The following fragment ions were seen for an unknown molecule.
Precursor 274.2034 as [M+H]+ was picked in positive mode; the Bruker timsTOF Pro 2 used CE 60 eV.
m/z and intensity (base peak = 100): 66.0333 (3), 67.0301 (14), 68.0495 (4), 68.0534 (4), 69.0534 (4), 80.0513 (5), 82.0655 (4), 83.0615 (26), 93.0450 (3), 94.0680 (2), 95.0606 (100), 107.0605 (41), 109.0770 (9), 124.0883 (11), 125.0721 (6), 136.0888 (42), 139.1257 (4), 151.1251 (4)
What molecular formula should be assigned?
C15H23N5
Propose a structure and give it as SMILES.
CCCCn1cc(CNc2nc(C)cc(C)n2)c(C)n1
